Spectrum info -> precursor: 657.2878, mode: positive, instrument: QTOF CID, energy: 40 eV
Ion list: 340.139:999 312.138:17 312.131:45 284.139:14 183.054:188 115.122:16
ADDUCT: [2M+Na]+
FORMULA: C15H19N5O3
SMILES: CC1CN(C(=O)c2cn(Cc3ccccn3)nn2)CC(CO)O1
